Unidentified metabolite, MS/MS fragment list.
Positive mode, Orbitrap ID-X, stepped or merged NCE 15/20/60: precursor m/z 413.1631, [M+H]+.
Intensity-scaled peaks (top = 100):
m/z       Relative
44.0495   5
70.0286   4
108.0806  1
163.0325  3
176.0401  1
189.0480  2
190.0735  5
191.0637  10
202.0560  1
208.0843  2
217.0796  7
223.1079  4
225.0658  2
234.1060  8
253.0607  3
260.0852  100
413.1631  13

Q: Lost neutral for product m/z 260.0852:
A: C8H11NO2
Q: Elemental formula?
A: C21H24N4O3S
Q: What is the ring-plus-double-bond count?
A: 12
Q: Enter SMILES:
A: c1ccc(NC(=O)NCCn2nc(-c3ccsc3)cc2C2CC2)c(OC)c1OC
